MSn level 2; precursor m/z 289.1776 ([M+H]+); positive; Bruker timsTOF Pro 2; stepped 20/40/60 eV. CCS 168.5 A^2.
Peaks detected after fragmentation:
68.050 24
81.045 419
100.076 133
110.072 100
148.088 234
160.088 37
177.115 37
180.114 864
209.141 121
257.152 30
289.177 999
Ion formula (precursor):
C14H21N6O+
Q: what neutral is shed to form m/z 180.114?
C5H7N3
Molecular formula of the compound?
C14H20N6O
What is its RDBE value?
8
Propose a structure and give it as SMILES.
COC1CC(c2nc(C3CC3)n[nH]2)N(Cc2ccn[nH]2)C1
